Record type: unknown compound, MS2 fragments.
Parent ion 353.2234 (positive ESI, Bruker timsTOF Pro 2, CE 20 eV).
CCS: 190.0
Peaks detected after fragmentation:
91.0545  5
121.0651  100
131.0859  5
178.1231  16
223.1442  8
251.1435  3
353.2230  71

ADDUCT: [M+H]+
FORMULA: C22H28N2O2
NAME: 2-{[(2-methoxyphenyl)methyl](methyl)amino}-N-(1,2,3,4-tetrahydronaphthalen-1-yl)propanamide
SMILES: COc1ccccc1CN(C)C(C)C(=O)NC1CCCc2ccccc21
